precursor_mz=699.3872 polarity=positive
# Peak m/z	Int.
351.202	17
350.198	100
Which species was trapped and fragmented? [2M+H]+
Which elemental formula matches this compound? C20H23N5O
Instrument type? Bruker timsTOF Pro 2
CE: 40 eV
Collision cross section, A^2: 262.0
